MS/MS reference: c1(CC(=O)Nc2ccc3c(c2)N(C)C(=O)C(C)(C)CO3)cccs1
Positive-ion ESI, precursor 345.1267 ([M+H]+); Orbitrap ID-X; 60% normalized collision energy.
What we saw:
97.0105 : 100 (C5H5S+),
99.0261 : 79 (C5H7S+),
135.0551 : 30 (C7H7N2O+),
136.0630 : 63 (C7H8N2O+),
149.0708 : 25 (C8H9N2O+),
151.0865 : 24 (C8H11N2O+),
162.0422 : 42 (C8H6N2O2+),
177.0658 : 25 (C9H9N2O2+),
203.1179 : 32 (C12H15N2O+),
205.0971 : 30 (C11H13N2O2+),
221.1286 : 25 (C12H17N2O2+),
260.0613 : 24 (C13H12N2O2S+)
